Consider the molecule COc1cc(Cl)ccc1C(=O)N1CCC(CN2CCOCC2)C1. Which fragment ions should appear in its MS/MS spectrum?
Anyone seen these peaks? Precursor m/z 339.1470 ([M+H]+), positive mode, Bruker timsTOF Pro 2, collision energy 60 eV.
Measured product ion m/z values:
77.0390:7[C6H5+] 97.9923:4[C5H3Cl+] 111.0001:42[C6H4Cl+] 113.0158:6[C6H6Cl+] 125.9872:56[C6H3ClO+] 153.9824:15[C7H3ClO2+] 169.0058:100[C8H6ClO2+]
Ion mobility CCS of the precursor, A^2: 175.9
